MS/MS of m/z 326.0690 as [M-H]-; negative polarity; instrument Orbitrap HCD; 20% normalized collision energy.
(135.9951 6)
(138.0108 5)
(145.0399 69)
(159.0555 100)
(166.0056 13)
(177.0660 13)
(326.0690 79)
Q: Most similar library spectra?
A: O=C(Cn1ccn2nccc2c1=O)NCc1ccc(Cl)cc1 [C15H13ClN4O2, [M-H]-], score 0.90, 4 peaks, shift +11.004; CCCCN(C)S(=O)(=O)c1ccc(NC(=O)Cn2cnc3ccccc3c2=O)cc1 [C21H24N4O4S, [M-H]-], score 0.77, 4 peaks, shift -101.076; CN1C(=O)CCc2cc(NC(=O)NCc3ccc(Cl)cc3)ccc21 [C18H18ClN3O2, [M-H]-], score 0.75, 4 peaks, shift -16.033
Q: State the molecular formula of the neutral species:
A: C17H14ClN3O2
Q: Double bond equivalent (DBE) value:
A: 12
Q: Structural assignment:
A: O=C(Cn1cnc2ccccc2c1=O)NCc1ccc(Cl)cc1
